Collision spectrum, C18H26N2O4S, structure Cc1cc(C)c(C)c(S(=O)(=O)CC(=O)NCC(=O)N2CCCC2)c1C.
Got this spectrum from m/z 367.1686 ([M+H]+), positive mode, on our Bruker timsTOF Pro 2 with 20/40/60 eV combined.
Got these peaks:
S, >30%:
72.081 / 133.102 / 367.169
M, 5-30%:
84.081 / 105.071 / 112.077 / 119.086 / 129.103 / 153.103 / 169.098 / 268.101 / 296.096
Ion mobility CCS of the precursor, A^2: 189.3
